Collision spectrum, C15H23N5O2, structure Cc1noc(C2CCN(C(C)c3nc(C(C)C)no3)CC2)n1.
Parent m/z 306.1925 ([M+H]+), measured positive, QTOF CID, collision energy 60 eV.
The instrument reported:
- [110.0972,1.00] C7H12N+
- [81.0701,0.59] C6H9+
- [83.0241,0.49] C3H3N2O+
- [120.0806,0.43]
- [94.0654,0.29]
- [82.0651,0.24] C5H8N+
- [138.0905,0.23] C8H12NO+
- [79.0536,0.22] C6H7+
- [91.0545,0.21] C7H7+
- [96.0805,0.17] C6H10N+
- [83.0594,0.14] C4H7N2+
- [109.0872,0.09]
Collision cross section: 177.7
